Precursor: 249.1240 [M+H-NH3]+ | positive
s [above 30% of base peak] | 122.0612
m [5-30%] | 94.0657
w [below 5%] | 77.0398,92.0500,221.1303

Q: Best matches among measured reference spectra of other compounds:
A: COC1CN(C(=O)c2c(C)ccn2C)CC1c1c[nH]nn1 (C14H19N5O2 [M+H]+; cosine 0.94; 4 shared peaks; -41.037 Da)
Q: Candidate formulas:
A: C13H19N3O3 (+2.4 ppm), C13H19F4N (-7.9 ppm), C13H22ClF2N (+9.0 ppm); 10 CHNOPSFCl formulas within 10 ppm
Q: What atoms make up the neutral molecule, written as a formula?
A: C13H19N3O3
Q: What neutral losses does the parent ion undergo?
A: CO (carbon monoxide) to 221.1303
Q: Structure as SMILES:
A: O=C(c1ccc(C)n1C)N1CC(OC)CC1C(N)=O
Q: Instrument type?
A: Bruker timsTOF Pro 2
Q: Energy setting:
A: 20/40/60 eV combined
Q: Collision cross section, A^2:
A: 158.6
